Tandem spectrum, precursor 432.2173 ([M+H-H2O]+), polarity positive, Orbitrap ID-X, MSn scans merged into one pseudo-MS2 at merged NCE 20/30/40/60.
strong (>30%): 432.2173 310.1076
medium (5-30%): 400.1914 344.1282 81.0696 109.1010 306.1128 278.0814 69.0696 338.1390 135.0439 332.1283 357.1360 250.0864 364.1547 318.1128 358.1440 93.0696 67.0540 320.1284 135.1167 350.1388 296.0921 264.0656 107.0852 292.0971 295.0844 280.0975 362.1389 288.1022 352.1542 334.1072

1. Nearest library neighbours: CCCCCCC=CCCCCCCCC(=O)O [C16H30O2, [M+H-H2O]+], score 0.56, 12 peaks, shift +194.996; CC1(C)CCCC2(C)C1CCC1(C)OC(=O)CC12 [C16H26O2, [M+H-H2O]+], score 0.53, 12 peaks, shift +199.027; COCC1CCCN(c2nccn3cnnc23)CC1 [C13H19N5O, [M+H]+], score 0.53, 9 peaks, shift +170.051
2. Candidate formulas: C27H31NO5 (+0.8 ppm), C15H31F4N7O2S (+2.2 ppm), C19H35F4NO4S (-3.8 ppm), C20H33F6NOS (+4.2 ppm), C21H33F2NO7 (-4.3 ppm); 67 CHNOPSFCl formulas within 5 ppm
3. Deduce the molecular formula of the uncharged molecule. C27H31NO5
4. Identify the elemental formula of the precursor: C27H30NO4+
5. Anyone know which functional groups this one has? lactam, alcohol, methoxy, benzene ring, prenyl
6. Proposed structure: C1(C)(CCC=C(C)C)C=Cc2ccc3c(c2O1)C(O)(c1ccc(OC)cc1)C(OC)C(=O)N3
